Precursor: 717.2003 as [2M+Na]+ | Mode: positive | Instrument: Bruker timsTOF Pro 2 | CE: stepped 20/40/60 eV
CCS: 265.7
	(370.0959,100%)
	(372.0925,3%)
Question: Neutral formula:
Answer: C15H17N5O3S
